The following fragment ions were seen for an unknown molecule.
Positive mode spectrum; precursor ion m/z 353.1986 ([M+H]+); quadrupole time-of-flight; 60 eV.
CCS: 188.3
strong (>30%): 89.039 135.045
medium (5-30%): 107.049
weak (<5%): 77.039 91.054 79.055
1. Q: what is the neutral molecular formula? C20H24N4O2
2. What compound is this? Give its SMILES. O=C(c1cccc(CO)c1)N1CC(c2nc(C3CC3)n[nH]2)C(C2CC2)C1
